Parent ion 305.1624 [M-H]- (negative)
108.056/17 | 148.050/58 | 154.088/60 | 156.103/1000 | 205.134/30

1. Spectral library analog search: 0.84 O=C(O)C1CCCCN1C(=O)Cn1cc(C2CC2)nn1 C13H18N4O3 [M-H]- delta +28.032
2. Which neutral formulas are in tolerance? C15H22N4O3 (+1.6 ppm), C12H23FN4O4 (-2.1 ppm), C10H23ClN8O (+4.4 ppm), C12H26N4O3S (-9.4 ppm); 15 CHNOPSFCl formulas within 10 ppm
3. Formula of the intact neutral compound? C15H22N4O3
4. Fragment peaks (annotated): 156.103 C8H14NO2-; 154.088 C8H12NO2-; 148.050 C7H6N3O-
5. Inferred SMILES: O=C(O)CCC1CCCN(C(=O)Cn2cc(C3CC3)nn2)C1
6. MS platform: Bruker timsTOF Pro 2
7. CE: 40 eV
8. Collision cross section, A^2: 172.6
